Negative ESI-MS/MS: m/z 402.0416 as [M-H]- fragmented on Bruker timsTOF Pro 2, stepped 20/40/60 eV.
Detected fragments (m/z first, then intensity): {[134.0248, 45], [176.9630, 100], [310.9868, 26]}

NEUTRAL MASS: 403.0490
FORMULA: C19H15Cl2N3O3
RDBE: 13
GROUPS: amide; benzene ring; aryl chloride
SMILES: O=C(Cn1ncc(Cl)c(Cl)c1=O)Nc1ccc(OCc2ccccc2)cc1
